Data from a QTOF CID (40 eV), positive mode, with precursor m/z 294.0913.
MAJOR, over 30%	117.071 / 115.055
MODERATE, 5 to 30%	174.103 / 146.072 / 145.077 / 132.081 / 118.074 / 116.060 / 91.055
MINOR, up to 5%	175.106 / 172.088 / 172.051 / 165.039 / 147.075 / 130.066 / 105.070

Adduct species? [M+H]+. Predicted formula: C13H15N3O3S. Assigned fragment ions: 117.071 C9H9+, 115.055 C9H7+, 91.055 C7H7+. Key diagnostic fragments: 91.055 = benzyl/tropylium. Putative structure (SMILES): CCc1nc(NS(=O)(=O)c2ccc3c(c2)CCC3)no1.
